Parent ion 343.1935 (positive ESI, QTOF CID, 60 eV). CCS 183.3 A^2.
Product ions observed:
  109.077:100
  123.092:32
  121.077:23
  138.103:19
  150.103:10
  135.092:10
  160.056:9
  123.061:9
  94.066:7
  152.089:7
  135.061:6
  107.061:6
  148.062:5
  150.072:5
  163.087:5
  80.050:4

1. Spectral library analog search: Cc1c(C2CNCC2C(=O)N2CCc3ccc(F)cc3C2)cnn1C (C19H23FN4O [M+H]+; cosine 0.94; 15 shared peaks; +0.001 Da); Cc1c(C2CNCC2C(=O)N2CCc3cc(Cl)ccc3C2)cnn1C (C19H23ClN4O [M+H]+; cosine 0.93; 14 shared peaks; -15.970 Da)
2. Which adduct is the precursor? [M+H]+
3. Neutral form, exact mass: 342.1856
4. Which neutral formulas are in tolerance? C19H23FN4O (+1.9 ppm), C17H28FN2O2P (-3.0 ppm), C21H26O4 (+9.1 ppm); 42 CHNOPSFCl formulas within 10 ppm
5. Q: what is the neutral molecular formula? C19H23FN4O
6. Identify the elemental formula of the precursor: C19H24FN4O+
7. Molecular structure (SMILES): Cc1c(C2CNCC2C(=O)N2CCc3cc(F)ccc3C2)cnn1C
